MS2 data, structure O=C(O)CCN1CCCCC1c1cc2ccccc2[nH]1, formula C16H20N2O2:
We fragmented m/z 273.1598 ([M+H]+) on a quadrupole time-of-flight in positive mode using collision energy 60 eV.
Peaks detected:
Big peaks [> 30 %] at m/z 128.051 [C9H6N+] 128.064 [C10H8+] 129.069 [C10H9+] 130.066 [C9H8N+] 143.074 [C10H9N+] 154.066 [C11H8N+] 156.082 [C11H10N+] 168.081 [C12H10N+].
Collision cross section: 163.2
